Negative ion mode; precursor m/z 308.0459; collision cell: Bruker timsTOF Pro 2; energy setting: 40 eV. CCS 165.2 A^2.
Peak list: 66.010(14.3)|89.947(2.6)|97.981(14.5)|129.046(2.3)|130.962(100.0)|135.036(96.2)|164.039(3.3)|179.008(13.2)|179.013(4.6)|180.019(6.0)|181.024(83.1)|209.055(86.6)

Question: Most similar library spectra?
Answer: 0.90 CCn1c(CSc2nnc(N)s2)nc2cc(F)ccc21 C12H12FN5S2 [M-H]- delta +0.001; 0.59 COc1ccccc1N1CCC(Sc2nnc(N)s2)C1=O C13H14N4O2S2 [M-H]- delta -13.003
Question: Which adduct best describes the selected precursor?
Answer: [M-H]-
Question: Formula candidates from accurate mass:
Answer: C12H12FN5S2 (+4.4 ppm), C12H12N3O5P (+5.6 ppm), C11H14ClF2N3OS (+5.7 ppm), C9H10F3N5O2S (+7.9 ppm); 68 CHNOPSFCl formulas within 10 ppm
Question: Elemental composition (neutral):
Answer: C12H12FN5S2
Question: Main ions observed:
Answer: 209.055 C10H10FN2S-, 181.024 C8H6FN2S-, 135.036 C7H4FN2-, 130.962 C2HN3S2-, 97.981 C2N3S-
Question: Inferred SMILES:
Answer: CCn1c(CSc2nnc(N)s2)nc2c(F)cccc21
